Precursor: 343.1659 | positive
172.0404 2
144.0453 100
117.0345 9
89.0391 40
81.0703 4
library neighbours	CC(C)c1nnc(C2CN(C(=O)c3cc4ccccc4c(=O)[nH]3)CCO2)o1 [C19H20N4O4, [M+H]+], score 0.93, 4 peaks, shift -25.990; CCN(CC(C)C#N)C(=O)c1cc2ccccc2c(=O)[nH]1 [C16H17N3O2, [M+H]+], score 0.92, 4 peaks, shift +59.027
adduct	[M+H]+
candidate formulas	C19H22N2O4 (+1.9 ppm), C20H18N6 (-2.0 ppm), C17H24F2N2OS (+2.6 ppm), C9H20F6N6O (-4.8 ppm); 56 CHNOPSFCl formulas within 10 ppm
formula	C19H22N2O4
precursor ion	C19H23N2O4+
fragments	144.0453 C9H6NO+; 89.0391 C7H5+; 81.0703 C6H9+
rdbe	10
groups	ester; amide; benzene ring; pyridine
smiles	CCOC(=O)C1(NC(=O)c2cc3ccccc3c(=O)[nH]2)CCCCC1
instrument	Bruker timsTOF Pro 2
collision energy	60 eV
ccs	181.7
